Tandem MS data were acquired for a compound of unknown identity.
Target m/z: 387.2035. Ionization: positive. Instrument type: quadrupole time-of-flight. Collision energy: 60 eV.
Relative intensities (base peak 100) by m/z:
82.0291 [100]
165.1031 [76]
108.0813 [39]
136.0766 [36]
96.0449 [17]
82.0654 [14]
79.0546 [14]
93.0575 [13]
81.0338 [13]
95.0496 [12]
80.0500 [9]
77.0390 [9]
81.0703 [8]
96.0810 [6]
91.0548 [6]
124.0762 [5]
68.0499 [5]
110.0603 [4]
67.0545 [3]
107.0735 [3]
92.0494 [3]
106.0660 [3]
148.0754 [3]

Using [M+H]+, the arithmetic 387.2035 - 1.0073 gives 386.1962 Da for M.
Even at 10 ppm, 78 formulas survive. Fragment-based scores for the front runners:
C17H27FN4O5 -0.8 ppm, 100%
C20H26N4O4 +2.1 ppm, 99%
C18H23FN8O -4.3 ppm, 100%
Tie-break: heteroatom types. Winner C20H26N4O4 (+2.1 ppm, RDBE 10); runner-up C17H27FN4O5 needs more element kinds.
How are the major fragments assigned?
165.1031 C9H13N2O+, loss of C11H14N2O3
136.0766 C8H10NO+, loss of C12H17N3O3
108.0813 C7H10N+, loss of C13H17N3O4
96.0449 C5H6NO+, loss of C15H21N3O3
82.0291 C4H4NO+, loss of C16H23N3O3
Observed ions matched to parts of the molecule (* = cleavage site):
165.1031 *CN1CCCC1c1cc(C)no1
96.0449 *C(*)c1cc(C)no1
82.0291 *c1cc(C)no1
Best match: 3-[N-(2-methoxyphenyl)-2-[2-(3-methyl-1,2-oxazol-5-yl)pyrrolidin-1-yl]acetamido]propanamide (C20H26N4O4), SMILES COc1ccccc1N(CCC(N)=O)C(=O)CN1CCCC1c1cc(C)no1
